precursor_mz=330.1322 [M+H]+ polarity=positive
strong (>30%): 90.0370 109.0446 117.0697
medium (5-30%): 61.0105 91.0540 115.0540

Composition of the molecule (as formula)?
C19H20FNOS
Functional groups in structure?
amide; thioether; benzene ring; aryl fluoride
Tentative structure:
O=C(Cc1ccc(F)cc1)N1CCSC(c2ccccc2)CC1
Which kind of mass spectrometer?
Orbitrap ID-X
Which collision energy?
NCE 60%
